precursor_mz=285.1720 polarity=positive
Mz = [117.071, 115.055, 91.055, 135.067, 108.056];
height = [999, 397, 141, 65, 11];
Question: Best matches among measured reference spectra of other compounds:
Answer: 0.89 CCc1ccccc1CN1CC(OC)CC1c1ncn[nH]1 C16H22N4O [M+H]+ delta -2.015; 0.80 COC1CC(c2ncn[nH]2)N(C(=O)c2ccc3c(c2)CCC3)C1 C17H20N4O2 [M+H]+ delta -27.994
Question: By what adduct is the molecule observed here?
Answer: [M+H]+
Question: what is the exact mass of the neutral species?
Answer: 284.1637
Question: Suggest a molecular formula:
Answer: C16H20N4O
Question: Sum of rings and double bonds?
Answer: 9
Question: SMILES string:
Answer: COC1CC(c2ncn[nH]2)N(CC=Cc2ccccc2)C1
Question: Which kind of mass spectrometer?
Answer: Bruker timsTOF Pro 2
Question: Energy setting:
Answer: 40 eV
Question: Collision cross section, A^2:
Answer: 171.1
